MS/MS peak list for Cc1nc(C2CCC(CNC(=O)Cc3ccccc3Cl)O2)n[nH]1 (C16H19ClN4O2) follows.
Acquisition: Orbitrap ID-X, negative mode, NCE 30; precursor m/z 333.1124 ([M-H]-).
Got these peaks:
tall [>30%]:
181.1098
medium [5-30%]:
122.0728 125.0168
short [<5%]:
41.9985 207.0892 333.1129
